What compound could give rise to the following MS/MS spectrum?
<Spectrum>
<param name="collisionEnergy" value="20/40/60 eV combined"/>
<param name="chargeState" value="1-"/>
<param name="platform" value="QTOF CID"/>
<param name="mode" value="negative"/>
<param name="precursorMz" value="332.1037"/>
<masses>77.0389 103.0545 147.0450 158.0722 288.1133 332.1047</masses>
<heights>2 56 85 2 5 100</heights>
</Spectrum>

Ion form [M-H]-; neutral M computed as 332.1037 + 1.0073 = 333.1110.
Formula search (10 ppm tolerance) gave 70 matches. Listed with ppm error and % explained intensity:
C9H13F2N9O3 +0.1 ppm, 100%
C11H19N5O5S +0.9 ppm, 100%
C19H15N3O3 -1.1 ppm, 100%
C13H16N7O2P +2.0 ppm, 100%
C14H15F4N3O2 +2.8 ppm, 100%
Tied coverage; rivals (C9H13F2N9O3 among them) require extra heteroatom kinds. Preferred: C19H15N3O3, -1.1 ppm, RDBE 14.
Identify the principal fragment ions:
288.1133 C18H14N3O-, loss of carbon dioxide (CO2)
147.0450 C9H7O2-, loss of C10H7N3O
103.0545 C8H7-, loss of C11H7N3O3
Correct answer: c1(NC(=O)CC2OC(=O)c3ccccc32)ccnn1-c1ccccc1 with formula C19H15N3O3
